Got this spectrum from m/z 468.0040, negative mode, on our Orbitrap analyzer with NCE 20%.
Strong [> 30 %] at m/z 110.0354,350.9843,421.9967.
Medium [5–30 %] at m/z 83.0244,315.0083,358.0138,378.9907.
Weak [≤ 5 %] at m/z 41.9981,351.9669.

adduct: [M+HCOO]-
neutral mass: 423.0057
formula: C17H12Cl3N5O2
precursor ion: C18H13Cl3N5O4-
class: Benzophenones
smiles: NC(=O)c1nnn(Cc2cc(Cl)c(C(=O)c3ccc(Cl)cc3)c(Cl)c2)c1N
name: Carboxyamidotriazole
